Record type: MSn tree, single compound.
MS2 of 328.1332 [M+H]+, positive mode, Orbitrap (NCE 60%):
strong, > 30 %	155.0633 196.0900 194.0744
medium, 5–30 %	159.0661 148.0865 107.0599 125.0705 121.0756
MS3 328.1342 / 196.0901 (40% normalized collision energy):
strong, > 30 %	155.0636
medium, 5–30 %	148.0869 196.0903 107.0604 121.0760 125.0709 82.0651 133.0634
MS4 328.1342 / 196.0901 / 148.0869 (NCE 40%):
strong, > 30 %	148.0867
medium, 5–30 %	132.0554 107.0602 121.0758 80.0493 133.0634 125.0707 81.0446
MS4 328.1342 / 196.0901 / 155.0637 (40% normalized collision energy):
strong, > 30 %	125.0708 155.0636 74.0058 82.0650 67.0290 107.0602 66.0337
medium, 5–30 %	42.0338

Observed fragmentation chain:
C15H18N7S+, minus C6H4N4 gives C9H14N3S+, minus CH4S gives C8H10N3+
C15H18N7S+, minus C6H4N4 gives C9H14N3S+, minus C2H3N gives C7H11N2S+
Q: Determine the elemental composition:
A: C15H17N7S
Q: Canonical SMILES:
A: CSc1nc(C)cc(N(C)C2CN(c3nccnc3C#N)C2)n1
